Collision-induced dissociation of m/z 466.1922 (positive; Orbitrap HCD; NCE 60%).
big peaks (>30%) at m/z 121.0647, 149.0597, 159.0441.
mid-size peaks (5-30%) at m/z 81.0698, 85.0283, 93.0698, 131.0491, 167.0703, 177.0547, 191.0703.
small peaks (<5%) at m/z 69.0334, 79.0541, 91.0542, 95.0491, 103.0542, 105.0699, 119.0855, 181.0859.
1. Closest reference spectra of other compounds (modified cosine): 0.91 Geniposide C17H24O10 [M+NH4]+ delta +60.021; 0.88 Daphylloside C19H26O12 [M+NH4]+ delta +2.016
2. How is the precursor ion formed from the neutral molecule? [M+NH4]+
3. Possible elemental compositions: C19H28O12 (+0.7 ppm), C18H26F2N4O5S (-1.8 ppm), C13H25Cl2F3N10 (-2.0 ppm), C24H21F5N2O (+2.2 ppm); 125 CHNOPSFCl formulas within 5 ppm
4. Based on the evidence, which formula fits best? C19H28O12
5. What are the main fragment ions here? 191.0703 C11H11O3+; 177.0547 C10H9O3+; 159.0441 C10H7O2+; 149.0597 C9H9O2+; 121.0647 C8H9O+
6. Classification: Lipids and lipid-like molecules > Prenol lipids > Terpene glycosides
7. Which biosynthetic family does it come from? Terpenoids / Monoterpenoids / Iridoids monoterpenoids
8. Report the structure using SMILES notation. O=C(C)OC1(C)CC(O)C2C(C(=O)OC)=COC(OC3OC(CO)C(O)C(O)C3O)C21
9. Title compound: 8-O-Acetyl shanzhiside methyl ester
10. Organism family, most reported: Lamiaceae
